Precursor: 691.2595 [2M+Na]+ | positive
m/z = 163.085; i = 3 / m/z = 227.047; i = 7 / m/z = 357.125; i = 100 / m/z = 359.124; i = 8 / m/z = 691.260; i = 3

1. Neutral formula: C17H22N2O3S
2. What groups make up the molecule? sulfone, benzene ring
3. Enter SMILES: CC(C)(C)c1nc(CS(=O)(=O)C2CCCc3ccccc32)no1
4. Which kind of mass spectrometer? Bruker timsTOF Pro 2
5. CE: 20 eV
6. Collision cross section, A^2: 257.0
